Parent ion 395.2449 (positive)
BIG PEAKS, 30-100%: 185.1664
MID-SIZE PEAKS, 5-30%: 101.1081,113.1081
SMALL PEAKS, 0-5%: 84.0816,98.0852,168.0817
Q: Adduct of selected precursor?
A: [M+H]+
Q: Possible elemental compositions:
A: C23H30N4O2 (+1.9 ppm), C20H34N4O2S (-6.7 ppm), C17H35FN4O3S (-9.6 ppm); 45 CHNOPSFCl formulas within 10 ppm
Q: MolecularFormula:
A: C23H30N4O2
Q: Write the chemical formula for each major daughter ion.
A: 185.1664 C10H21N2O+, 113.1081 C6H13N2+, 101.1081 C5H13N2+
Q: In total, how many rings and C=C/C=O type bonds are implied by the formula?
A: 11
Q: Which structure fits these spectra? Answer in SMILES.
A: c1ncccc1-c1cccc(CNC(=O)N2CCN(C3CCOCC3)CC2C)c1
Q: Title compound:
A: (2S)-2-methyl-4-(oxan-4-yl)-N-{[3-(pyridin-3-yl)phenyl]methyl}piperazine-1-carboxamide
Q: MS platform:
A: Bruker timsTOF Pro 2
Q: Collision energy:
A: stepped 20/40/60 eV
Q: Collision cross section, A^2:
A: 191.8
